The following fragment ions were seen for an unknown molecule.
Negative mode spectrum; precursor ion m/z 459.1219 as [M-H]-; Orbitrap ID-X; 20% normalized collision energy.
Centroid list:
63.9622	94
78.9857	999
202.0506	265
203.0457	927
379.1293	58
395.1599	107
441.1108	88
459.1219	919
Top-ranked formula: C22H24N2O7S. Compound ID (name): Apremilast. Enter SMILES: CCOc1cc(C(CS(C)(=O)=O)N2C(=O)c3cccc(NC(C)=O)c3C2=O)ccc1OC.
